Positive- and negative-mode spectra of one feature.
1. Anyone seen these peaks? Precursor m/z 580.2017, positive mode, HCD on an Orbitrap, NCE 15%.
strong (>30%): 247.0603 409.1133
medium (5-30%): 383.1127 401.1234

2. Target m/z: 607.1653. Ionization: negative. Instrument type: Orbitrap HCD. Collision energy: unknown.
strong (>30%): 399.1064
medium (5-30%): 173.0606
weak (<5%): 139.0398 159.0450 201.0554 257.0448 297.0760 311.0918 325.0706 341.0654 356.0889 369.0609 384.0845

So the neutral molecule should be 562.1679 from 580.2017 as [M+NH4]+; 562.1671 from 607.1653 as [M+HCOO]-.
What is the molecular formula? C27H30O13
What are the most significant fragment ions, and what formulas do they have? from the [M+NH4]+ precursor, 409.1133 C19H21O10+, 401.1234 C21H21O8+, 383.1127 C21H19O7+, 247.0603 C13H11O5+
What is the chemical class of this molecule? Lignans, neolignans and related compounds / Lignan glycosides
Can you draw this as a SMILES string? COc1cc(C2c3cc4c(c(OC5OC(CO)C(O)C(O)C5O)c3CC3COC(=O)C32)OCO4)cc(OC)c1O
Annotated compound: alpha-peltatin-beta-D-glucoside
Top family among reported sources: Berberidaceae
